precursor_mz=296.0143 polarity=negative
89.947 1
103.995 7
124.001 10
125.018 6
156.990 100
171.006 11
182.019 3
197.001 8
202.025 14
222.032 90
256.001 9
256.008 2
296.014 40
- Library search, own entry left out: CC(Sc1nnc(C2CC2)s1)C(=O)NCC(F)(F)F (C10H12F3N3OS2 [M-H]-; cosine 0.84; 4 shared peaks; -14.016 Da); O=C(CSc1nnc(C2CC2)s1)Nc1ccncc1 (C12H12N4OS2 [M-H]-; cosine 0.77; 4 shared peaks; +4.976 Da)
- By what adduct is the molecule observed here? [M-H]-
- Formulas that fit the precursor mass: C9H10F3N3OS2 (-0.5 ppm), C8H12ClF4NO2S (+0.8 ppm), C14H4F5NO (+0.9 ppm), C11H6ClF2N5O (-4.4 ppm); 57 CHNOPSFCl formulas within 10 ppm
- Formula: C9H10F3N3OS2
- Output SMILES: O=C(CSc1nnc(C2CC2)s1)NCC(F)(F)F
- MS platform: Bruker timsTOF Pro 2
- Energy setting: 20 eV
- Collision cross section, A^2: 160.9
